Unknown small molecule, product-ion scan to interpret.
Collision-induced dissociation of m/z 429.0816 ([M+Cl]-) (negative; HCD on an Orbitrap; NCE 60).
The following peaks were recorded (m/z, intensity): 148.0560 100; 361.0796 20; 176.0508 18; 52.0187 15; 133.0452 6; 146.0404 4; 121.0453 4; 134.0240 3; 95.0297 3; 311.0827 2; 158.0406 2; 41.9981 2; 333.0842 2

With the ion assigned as [M+Cl]-, the free molecule has mass 429.0816 - 34.9694 = 394.1122.
95 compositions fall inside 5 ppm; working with C19H17F3N2O4 (-4.7 ppm; RDBE 11).
Going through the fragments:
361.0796 C18H12F3N2O3-, loss of CH5ClO
148.0560 C9H7FN-, loss of C10H10ClF2NO4
146.0404 C9H5FN-, loss of C10H12ClF2NO4
134.0240 C7H4NO2-, loss of C12H13ClF3NO2
133.0452 C9H6F-, loss of C10H11ClF2N2O4
121.0453 C8H6F-, loss of C11H11ClF2N2O4
52.0187 C3H2N-, loss of C16H15ClF3NO4
Structural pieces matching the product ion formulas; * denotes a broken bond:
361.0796 *C(=O)N1CCc2ccc(F)cc2C1C(=O)Nc1cccc(OC(F)F)c1
148.0560 *C1c2cc(F)ccc2CCN1*
146.0404 *C1c2cc(F)ccc2CCN1*
134.0240 *Oc1cccc(NC(*)=O)c1
These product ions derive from COC(=O)N1CCc2ccc(F)cc2C1C(=O)Nc1cccc(OC(F)F)c1, molecular formula C19H17F3N2O4.
